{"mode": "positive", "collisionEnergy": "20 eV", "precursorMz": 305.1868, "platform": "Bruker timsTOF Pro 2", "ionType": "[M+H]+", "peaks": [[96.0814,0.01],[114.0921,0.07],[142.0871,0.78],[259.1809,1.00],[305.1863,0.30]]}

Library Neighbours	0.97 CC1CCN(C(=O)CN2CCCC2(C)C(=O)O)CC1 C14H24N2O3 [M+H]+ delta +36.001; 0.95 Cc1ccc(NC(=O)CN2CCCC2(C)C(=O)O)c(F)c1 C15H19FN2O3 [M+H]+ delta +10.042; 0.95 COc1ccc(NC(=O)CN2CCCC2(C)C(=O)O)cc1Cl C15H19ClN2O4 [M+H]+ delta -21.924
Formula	C17H24N2O3
Precursor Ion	C17H25N2O3+
Fragments	259.1809 C16H23N2O+, 142.0871 C7H12NO2+, 114.0921 C6H12NO+
Neutral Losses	CH2O2 (formic acid (or H2O + CO)) to 259.1809
Smiles	C1CCC(C)(C(=O)O)N1CC(=O)Nc1c(C)cc(C)cc1C
